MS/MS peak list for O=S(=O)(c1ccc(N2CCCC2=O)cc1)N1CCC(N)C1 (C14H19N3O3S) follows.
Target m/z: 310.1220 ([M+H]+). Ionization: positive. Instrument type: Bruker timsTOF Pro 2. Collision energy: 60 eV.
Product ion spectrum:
"Ion m/z","rel. int.","label"
"160.076","100","C10H10NO+"
"104.050","87","C7H6N+"
"117.058","86","C8H7N+"
"132.045","52","C8H6NO+"
"115.055","34","C9H7+"
"132.081","24","C9H10N+"
"91.055","22",""
"131.074","22","C9H9N+"
"77.039","19","C6H5+"
"130.065","19","C9H8N+"
"105.070","14",""
"106.065","14","C7H8N+"
